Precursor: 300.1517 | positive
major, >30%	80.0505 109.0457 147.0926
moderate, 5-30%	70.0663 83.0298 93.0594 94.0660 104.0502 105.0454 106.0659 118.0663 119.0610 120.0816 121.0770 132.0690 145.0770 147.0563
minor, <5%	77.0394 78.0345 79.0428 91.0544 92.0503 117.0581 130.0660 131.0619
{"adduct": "[M+H]+", "neutral_mass": "299.1434", "candidate_formulas": "C17H18FN3O (+3.5 ppm), C11H20F3N3O3 (-4.2 ppm), C12H21N5O2S (+9.5 ppm); 25 CHNOPSFCl formulas within 10 ppm", "formula": "C17H18FN3O", "smiles": "O=C(NCc1ccccc1F)N1CCCC1c1ccncc1", "name": "N-[(2-fluorophenyl)methyl]-2-(pyridin-4-yl)pyrrolidine-1-carboxamide", "instrument": "Bruker timsTOF Pro 2", "collision_energy": "60 eV", "ccs": "173.8"}
